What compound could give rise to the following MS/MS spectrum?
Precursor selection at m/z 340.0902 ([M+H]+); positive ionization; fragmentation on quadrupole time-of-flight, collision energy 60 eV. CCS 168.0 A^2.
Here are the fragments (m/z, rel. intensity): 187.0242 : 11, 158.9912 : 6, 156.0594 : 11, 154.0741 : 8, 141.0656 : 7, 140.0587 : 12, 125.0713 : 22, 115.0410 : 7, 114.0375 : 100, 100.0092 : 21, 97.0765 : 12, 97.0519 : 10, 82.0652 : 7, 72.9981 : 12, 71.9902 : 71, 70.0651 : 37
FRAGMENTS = 125.0713 C6H9N2O+, 97.0765 C5H9N2+, 70.0651 C4H8N+
DIAGNOSTIC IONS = 70.0651 = pyrrolinium (proline/pyrrolidine immonium)
FORMULA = C13H17N5O2S2
RDBE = 8
SMILES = Cn1c(CSc2nnc(N3CCCC3)s2)cc(=O)n(C)c1=O
